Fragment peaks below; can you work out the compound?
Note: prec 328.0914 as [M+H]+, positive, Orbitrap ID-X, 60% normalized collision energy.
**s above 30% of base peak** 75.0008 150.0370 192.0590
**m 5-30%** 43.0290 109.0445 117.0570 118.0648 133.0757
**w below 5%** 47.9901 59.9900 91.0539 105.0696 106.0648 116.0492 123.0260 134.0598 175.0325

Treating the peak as [M+H]+ leaves a neutral of 328.0914 - 1.0073 = 327.0841 Da.
Formula: C17H14FN3OS, -0.1 ppm, RDBE 12 (one of 32 candidates at 5 ppm).
Major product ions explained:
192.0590 C9H10N3S+, loss of C8H5FO
175.0325 C9H7N2S+, loss of C8H8FNO
118.0648 C8H8N+, loss of C9H7FN2OS
117.0570 C8H7N+, loss of C9H8FN2OS
116.0492 C8H6N+, loss of C9H9FN2OS
109.0445 C7H6F+, loss of C10H9N3OS; fluorobenzyl
106.0648 C7H8N+, loss of C10H7FN2OS
Fragment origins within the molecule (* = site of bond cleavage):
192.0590 *Nc1nnc(-c2ccccc2C)s1
175.0325 *c1nnc(-c2ccccc2C)s1
109.0445 *Cc1ccc(F)cc1
What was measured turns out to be Cc1ccccc1-c1nnc(NC(=O)Cc2ccc(F)cc2)s1, i.e. C17H14FN3OS.
